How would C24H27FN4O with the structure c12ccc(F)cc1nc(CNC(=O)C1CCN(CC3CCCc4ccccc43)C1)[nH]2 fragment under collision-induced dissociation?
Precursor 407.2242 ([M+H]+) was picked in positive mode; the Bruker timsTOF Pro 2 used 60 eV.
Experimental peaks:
{"peakList": [[149.052,34,"C8H6FN2+"],[145.102,100],[143.086,31],[130.079,35],[117.071,95],[115.055,27],[105.071,37],[91.055,54]]}
